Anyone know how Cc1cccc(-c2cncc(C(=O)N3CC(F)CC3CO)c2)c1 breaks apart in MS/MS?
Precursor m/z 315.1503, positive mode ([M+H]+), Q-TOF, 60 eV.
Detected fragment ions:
# over 30%
170.0962 169.0884 168.0809 167.0733 154.0654 141.0701 128.0623
# 5 to 30%
214.0857 198.0916 166.0649 153.0573 152.0565 143.0834 131.0726 130.0661 127.0545 115.0545 78.0339
# up to 5%
140.0560 91.0545
CCS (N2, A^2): 180.3
